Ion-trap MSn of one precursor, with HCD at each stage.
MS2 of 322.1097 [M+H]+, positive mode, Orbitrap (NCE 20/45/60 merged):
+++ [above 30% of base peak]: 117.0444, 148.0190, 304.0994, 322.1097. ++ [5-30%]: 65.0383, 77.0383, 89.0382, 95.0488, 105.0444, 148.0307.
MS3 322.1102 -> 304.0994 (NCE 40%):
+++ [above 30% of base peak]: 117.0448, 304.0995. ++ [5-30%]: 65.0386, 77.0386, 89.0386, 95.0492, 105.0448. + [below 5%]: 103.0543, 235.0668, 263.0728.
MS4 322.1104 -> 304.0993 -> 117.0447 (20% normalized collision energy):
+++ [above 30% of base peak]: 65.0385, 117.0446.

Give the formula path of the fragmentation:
C17H13FN5O+ -(H2O)-> C17H11FN5+ -(C10H6FN3)-> C7H5N2+
Question: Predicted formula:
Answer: C17H12FN5O
Question: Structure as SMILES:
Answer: c1ccc(-n2nc(NC(=O)c3ccc(C#N)cc3F)nc2C)cc1
